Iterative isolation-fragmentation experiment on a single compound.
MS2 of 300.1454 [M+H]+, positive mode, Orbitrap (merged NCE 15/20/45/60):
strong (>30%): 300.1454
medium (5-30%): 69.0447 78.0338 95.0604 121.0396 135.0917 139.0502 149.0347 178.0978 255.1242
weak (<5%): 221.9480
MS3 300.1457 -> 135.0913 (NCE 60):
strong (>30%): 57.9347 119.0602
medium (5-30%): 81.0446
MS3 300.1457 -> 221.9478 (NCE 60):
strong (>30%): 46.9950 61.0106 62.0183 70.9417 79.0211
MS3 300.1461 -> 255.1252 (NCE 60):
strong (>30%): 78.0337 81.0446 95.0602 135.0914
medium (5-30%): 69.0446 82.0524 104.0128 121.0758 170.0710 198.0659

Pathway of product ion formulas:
C15H18N5O2+ -(C7H7N3O2)-> C8H11N2+
C15H18N5O2+ -(CH3NO)-> C14H15N4O+
Formula	C15H17N5O2
Smiles	NC(=O)c1ccc(C(=O)N2CCCC(c3ncc[nH]3)C2)cn1
